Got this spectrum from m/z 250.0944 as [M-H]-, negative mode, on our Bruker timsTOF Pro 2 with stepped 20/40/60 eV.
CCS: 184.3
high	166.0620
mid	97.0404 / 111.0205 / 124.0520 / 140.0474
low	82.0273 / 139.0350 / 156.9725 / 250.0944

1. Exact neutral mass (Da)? 251.1018
2. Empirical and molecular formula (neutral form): C10H13N5O3
3. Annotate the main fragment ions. 166.0620 C7H8N3O2-, 140.0474 C5H6N3O2-, 124.0520 C5H6N3O-, 111.0205 C4H3N2O2-, 97.0404 C4H5N2O-
4. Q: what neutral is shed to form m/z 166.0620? C3H4N2O
5. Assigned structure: Cc1noc(C(C)NC(=O)Nc2cc(C)on2)n1
